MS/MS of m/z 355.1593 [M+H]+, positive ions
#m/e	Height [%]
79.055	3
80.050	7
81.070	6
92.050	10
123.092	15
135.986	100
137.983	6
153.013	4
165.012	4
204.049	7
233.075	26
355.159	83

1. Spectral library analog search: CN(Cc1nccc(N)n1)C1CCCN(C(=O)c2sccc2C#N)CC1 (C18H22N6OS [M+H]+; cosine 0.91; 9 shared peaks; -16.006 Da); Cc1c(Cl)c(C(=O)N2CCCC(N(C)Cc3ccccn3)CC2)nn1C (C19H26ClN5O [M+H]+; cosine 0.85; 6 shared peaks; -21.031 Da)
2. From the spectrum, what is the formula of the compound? C19H22N4OS
3. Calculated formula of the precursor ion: C19H23N4OS+
4. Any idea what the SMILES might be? CN(Cc1ccccn1)C1CCCN(C(=O)c2sccc2C#N)CC1
5. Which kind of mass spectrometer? Bruker timsTOF Pro 2
6. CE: 20/40/60 eV combined
7. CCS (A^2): 176.3
